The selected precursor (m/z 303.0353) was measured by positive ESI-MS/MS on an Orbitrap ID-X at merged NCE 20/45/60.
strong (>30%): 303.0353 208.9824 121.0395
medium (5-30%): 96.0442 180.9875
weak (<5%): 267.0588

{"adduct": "[M+H]+", "formula": "C15H11ClN2OS", "rdbe": "11", "smiles": "Cc1ccc2c(Cl)c(C(=O)Nc3cccnc3)sc2c1"}
